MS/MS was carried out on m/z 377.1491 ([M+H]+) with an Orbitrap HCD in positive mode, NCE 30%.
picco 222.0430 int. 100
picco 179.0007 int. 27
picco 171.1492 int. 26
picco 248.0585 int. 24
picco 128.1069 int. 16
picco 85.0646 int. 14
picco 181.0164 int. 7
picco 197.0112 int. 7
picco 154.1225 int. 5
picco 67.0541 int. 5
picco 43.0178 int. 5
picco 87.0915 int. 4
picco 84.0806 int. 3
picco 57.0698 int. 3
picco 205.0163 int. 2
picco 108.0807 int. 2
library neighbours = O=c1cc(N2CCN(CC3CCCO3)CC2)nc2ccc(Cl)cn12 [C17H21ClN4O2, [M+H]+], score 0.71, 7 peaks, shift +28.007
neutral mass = 376.1415
formula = C17H21ClN6O2
fragments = 171.1492 C9H19N2O+; 154.1225 C9H16NO+; 128.1069 C7H14NO+; 85.0646 C5H9O+; 67.0541 C5H7+
diagnostic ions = 57.0698 = butyl cation
smiles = c1cc(Cl)cc(C(=O)N2CCN(CC3CCCO3)CC2)c1-n1cnnn1
name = 1-[5-chloro-2-(1H-1,2,3,4-tetrazol-1-yl)benzoyl]-4-[(oxolan-2-yl)methyl]piperazine
